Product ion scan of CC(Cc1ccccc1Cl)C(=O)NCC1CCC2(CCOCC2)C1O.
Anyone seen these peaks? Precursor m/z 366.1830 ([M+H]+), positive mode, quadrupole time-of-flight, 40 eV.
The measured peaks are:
STRONG (>30%): 125.016 [C7H6Cl+], 153.047 [C9H10Cl+] | MEDIUM (5-30%): 168.139 [C10H18NO+], 107.086 [C8H11+], 198.069 [C10H13ClNO+], 133.102 [C10H13+], 105.071 [C8H9+], 151.113 [C10H15O+], 91.055 [C7H7+] | WEAK (<5%): 79.055 [C6H7+], 121.102 [C9H13+], 181.042 [C10H10ClO+], 81.071 [C6H9+], 93.070 [C7H9+]
Ion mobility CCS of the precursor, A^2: 183.6
